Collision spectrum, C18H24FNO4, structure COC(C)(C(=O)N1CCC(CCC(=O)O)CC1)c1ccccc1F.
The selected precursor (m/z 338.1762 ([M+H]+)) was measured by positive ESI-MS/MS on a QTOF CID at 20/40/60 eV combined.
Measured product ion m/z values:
[103.055, 7]; [109.045, 8]; [121.046, 11]; [123.061, 11]; [138.072, 5]; [156.102, 9]; [278.156, 100]; [306.151, 17]
